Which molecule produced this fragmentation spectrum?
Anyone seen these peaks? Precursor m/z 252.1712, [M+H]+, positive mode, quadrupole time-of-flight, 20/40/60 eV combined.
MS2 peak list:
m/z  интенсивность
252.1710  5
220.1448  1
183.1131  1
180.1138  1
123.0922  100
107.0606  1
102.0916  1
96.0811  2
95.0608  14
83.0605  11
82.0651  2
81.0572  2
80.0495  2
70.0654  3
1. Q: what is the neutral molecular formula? C13H21N3O2
2. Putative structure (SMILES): Cn1cc(C(C)(C)C(=O)N2CCC2COC)cn1
